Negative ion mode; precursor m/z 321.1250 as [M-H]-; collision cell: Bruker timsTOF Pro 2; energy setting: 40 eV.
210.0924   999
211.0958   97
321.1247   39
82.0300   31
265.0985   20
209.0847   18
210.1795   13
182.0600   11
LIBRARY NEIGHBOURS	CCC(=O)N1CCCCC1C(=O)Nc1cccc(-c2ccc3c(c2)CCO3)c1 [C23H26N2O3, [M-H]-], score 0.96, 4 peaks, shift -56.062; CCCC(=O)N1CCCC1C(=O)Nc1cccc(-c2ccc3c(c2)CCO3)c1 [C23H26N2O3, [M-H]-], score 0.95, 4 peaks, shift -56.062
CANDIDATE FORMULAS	C13H23ClF4O2 (0.0 ppm), C19H18N2O3 (+1.7 ppm), C16H25ClF2S (-3.4 ppm), C14H27ClN2S2 (+5.8 ppm), C19H21ClF2 (+7.1 ppm); 48 CHNOPSFCl formulas within 10 ppm
FORMULA	C19H18N2O3
SMILES	O=C1CCC(C(=O)Nc2cccc(-c3ccc4c(c3)CCO4)c2)N1
NAME	(2R)-N-[3-(2,3-dihydro-1-benzofuran-5-yl)phenyl]-5-oxopyrrolidine-2-carboxamide
